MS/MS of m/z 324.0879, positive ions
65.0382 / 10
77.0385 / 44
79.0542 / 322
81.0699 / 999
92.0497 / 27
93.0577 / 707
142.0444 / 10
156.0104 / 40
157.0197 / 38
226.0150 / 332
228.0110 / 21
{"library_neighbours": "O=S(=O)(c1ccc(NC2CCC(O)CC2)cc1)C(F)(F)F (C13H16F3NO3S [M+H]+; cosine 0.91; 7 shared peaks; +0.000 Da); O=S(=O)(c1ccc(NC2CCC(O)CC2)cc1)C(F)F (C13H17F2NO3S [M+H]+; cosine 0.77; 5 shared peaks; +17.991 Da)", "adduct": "[M+H]+", "neutral_mass": "323.0803", "candidate_formulas": "C13H16F3NO3S (+1.0 ppm), C9H16F3NO8 (-6.7 ppm), C13H11F2N5O3 (-7.3 ppm); 64 CHNOPSFCl formulas within 10 ppm", "formula": "C13H16F3NO3S", "fragments": "226.0150 C7H7F3NO2S+; 157.0197 C6H7NO2S+; 156.0104 C6H6NO2S+; 93.0577 C6H7N+; 81.0699 C6H9+; 79.0542 C6H7+; 77.0385 C6H5+", "diagnostic_ions": "77.0385 = phenyl", "smiles": "O=S(=O)(c1ccccc1NC1CCC(O)CC1)C(F)(F)F", "instrument": "Bruker timsTOF Pro 2", "collision_energy": "40 eV", "ccs": "163.3"}
